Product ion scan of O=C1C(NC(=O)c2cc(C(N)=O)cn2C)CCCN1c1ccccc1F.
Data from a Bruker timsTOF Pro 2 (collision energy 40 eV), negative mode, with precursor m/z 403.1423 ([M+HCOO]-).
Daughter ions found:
110.041:168 118.029:89 121.040:61 123.057:611 190.098:80 206.094:123 213.067:200 218.093:244 265.109:105 309.100:433 329.142:329 357.137:999
CCS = 195.3
